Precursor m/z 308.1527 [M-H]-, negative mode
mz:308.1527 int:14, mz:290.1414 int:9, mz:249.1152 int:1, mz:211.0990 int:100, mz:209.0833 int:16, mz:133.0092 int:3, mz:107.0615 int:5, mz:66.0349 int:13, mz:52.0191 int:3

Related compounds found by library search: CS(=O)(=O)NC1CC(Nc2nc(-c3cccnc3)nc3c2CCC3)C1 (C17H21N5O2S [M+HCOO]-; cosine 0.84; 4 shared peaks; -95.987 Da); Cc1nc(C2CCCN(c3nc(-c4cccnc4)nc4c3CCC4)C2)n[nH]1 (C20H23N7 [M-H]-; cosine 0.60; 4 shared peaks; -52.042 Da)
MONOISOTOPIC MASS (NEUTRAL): 309.1590
Formulas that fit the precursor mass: C14H20FN5O2 (-0.4 ppm), C15H24N3O2P (-2.1 ppm), C17H19N5O (+3.3 ppm), C9H20F5N5O (+3.8 ppm); 11 CHNOPSFCl formulas within 5 ppm
Molecular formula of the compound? C17H19N5O
Proposed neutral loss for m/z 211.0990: C5H7NO
Structure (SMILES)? CC1=NOC(CNc2nc(-c3cccnc3)nc3c2CCC3)C1
Instrument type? Orbitrap ID-X, MSn scans merged into one pseudo-MS2
Which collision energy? stepped or merged NCE 20/30/40/60
